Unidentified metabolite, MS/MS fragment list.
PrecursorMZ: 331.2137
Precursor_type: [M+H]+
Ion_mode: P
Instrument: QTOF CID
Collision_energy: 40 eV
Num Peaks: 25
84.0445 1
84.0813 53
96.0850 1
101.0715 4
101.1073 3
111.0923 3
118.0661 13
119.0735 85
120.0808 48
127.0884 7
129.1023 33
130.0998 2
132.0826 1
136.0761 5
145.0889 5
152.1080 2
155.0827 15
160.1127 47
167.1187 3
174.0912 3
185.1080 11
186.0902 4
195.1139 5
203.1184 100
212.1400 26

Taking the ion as [M+H]+, the neutral mass is 331.2137 - 1.0073 = 330.2064 Da.
The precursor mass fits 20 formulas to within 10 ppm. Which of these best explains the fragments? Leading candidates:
C9H28FN8O2P +2.2 ppm, 77%
C18H26N4O2 +2.6 ppm, 98%
C11H23FN10O +7.2 ppm, 94%
C13H24F2N8 -8.4 ppm, 83%
Peak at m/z 155.0827: consistent with C7H11N2O2+ from C18H26N4O2, impossible for C11H23FN10O.
We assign C18H26N4O2, which fits the MS/MS peaks best (+2.6 ppm; RDBE = 8).
Peak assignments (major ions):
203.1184 C12H15N2O+, loss of C6H12N2O
160.1127 C11H14N+, loss of C7H13N3O2
120.0808 C8H10N+, loss of C10H17N3O2
119.0735 C8H9N+, loss of C10H18N3O2
84.0813 C5H10N+, loss of C13H17N3O2
Which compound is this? 3-[2-(2,3-dihydro-1H-indol-1-yl)propyl]-1-(2-oxoazepan-3-yl)urea, C18H26N4O2, SMILES CC(CNC(=O)NC1CCCCNC1=O)N1CCc2ccccc21.
